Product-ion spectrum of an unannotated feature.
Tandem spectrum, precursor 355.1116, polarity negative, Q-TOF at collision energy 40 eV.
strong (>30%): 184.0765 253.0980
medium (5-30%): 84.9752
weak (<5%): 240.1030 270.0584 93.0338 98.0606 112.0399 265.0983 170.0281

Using [M-H]-, the arithmetic 355.1116 + 1.0073 gives 356.1189 Da for M.
Formula: C19H20N2O3S, -1.6 ppm, RDBE 11 (one of 102 candidates at 10 ppm).
Product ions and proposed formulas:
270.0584 C15H12NO2S-, loss of C4H7NO
253.0980 C15H13N2O2-, loss of C4H6OS
240.1030 C15H14NO2-, loss of C4H5NOS
184.0765 C12H10NO-, loss of C7H9NO2S
98.0606 C5H8NO-, loss of C14H11NO2S
93.0338 C6H5O-, loss of C13H14N2O2S
84.9752 C3HOS-, loss of C16H18N2O2
The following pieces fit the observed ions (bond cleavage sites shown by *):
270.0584 *SCC(*)C(=O)Nc1cccc(Oc2ccccc2)c1
240.1030 *CC(*)C(=O)Nc1cccc(Oc2ccccc2)c1
184.0765 *Nc1cccc(Oc2ccccc2)c1
93.0338 *Oc1ccccc1
Match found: C19H20N2O3S / CCC(=O)N1CSCC1C(=O)Nc1cccc(Oc2ccccc2)c1
